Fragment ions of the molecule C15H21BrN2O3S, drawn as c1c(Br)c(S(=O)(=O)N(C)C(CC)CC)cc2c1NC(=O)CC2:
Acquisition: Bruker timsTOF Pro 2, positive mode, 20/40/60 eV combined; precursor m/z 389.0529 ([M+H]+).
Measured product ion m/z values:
117.0574	5	C8H7N+
146.0606	94	C9H8NO+
183.9771	5	C7H7BrN+
223.9720	14	C9H7BrNO+
224.9781	38	C9H8BrNO+
225.9749	21
237.0017	4
276.9650	6	C8H10BrN2O2S+
278.9622	9
318.9752	42	C10H12BrN2O3S+
389.0532	100	C15H22BrN2O3S+
CCS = 187.2
